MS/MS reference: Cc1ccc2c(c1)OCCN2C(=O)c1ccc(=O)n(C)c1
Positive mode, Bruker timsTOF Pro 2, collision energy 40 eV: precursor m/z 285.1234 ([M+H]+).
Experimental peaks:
109.053: 100
269.093: 86
138.055: 81
136.040: 80
229.098: 66
214.076: 42
165.067: 38
257.093: 36
CCS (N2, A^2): 167.6
